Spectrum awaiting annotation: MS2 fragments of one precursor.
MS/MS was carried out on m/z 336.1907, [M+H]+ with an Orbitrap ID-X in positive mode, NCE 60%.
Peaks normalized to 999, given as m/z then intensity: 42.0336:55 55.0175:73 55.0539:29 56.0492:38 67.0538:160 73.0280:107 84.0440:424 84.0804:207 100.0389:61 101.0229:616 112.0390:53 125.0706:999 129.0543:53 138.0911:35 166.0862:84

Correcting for [M+H]+, the parent compound comes out at 336.1907 - 1.0073 = 335.1834 Da.
At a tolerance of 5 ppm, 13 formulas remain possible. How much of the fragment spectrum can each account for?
C11H26N7O3P -0.2 ppm, 100%
C10H22FN9O3 +1.4 ppm, 100%
C17H25N3O4 -3.2 ppm, 100%
Equal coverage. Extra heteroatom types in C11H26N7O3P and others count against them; C17H25N3O4 stands (-3.2 ppm, RDBE 7).
Identify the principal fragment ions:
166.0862 C9H12NO2+, loss of C8H14N2O2
125.0706 C6H9N2O+, loss of C11H17NO3
101.0229 C4H5O3+, loss of C13H21N3O
84.0804 C5H10N+, loss of C12H16N2O4; tetrahydropyridinium (piperidine type)
84.0440 C4H6NO+, loss of C13H20N2O3
73.0280 C3H5O2+, loss of C14H21N3O2
67.0538 C5H7+, loss of C12H19N3O4
With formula C17H25N3O4, the structure that explains the spectrum is CCOC(=O)CCC(=O)N1CCC(Oc2cc(C)nc(C)n2)CC1.
